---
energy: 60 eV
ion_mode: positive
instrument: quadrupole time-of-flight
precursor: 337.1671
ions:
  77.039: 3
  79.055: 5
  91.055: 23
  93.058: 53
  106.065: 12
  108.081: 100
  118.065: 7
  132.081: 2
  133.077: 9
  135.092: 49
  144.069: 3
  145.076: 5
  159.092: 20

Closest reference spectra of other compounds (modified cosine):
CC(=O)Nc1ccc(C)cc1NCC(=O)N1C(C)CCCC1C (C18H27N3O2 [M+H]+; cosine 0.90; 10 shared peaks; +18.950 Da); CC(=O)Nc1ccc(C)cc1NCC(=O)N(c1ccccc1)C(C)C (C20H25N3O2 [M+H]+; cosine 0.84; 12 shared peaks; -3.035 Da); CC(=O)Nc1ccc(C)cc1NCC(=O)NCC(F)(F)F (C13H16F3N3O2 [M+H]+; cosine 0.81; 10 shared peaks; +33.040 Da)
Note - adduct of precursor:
[M+H]+
Chemical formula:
C19H20N4O2
Which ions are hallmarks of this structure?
77.039 = phenyl
Exam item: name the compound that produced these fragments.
N-[4-methyl-2-({[3-(3-methylphenyl)-1,2,4-oxadiazol-5-yl]methyl}amino)phenyl]acetamide
Any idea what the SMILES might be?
CC(=O)Nc1ccc(C)cc1NCc1nc(-c2cccc(C)c2)no1
